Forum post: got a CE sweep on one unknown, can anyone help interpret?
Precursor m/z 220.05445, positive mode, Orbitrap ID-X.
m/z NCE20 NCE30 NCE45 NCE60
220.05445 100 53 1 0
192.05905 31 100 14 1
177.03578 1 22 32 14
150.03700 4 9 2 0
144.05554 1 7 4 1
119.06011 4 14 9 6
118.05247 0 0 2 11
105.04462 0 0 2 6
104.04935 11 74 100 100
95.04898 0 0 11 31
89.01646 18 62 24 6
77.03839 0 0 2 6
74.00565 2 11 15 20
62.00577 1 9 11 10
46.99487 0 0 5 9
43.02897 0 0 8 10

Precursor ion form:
[M+H]+
Annotated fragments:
192.05905 C9H10N3S+
Write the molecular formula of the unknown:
C10H9N3OS
What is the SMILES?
S(C)c1nc(=O)c(-c2ccccc2)n[nH]1
